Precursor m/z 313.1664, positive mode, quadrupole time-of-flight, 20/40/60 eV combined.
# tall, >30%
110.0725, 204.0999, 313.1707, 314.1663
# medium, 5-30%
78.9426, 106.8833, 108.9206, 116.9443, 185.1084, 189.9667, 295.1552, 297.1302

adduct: [M+H]+
formula: C17H20N4O2
fragments: 295.1552 C17H19N4O+, 185.1084 C12H13N2+, 110.0725 C5H8N3+
groups: amide; lactam; benzene ring; pyrazole
smiles: c1c(N2CC(C(=O)Nc3cccc(C)c3)CCC2=O)cnn1C
